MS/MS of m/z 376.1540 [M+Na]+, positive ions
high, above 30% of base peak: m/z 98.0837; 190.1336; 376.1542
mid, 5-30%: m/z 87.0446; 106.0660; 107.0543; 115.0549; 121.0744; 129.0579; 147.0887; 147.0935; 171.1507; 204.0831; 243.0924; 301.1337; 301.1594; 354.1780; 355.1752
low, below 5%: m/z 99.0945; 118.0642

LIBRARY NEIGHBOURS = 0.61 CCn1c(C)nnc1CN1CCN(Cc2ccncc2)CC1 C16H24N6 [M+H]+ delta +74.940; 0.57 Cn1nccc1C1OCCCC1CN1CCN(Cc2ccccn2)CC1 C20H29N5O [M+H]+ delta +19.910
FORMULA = C19H20FN5O
PRECURSOR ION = C19H20FN5NaO+
FRAGMENTS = 190.1336 C11H16N3+, 121.0744 C5H10N2Na+, 118.0642 C8H8N+, 98.0837 C5H10N2+
SMILES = Fc1ccc(-c2noc(CN3CCN(Cc4ccccn4)CC3)n2)cc1
INSTRUMENT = Bruker timsTOF Pro 2
COLLISION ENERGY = stepped 20/40/60 eV
CCS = 184.3
